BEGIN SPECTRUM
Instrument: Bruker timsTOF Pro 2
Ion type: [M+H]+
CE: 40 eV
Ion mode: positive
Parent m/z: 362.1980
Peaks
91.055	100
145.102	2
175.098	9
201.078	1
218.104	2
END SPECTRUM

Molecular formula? C21H23N5O
Functional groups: urea; benzene ring
Structure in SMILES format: O=C(NCC1(c2ccccc2)CCC1)Nc1ncn(Cc2ccccc2)n1
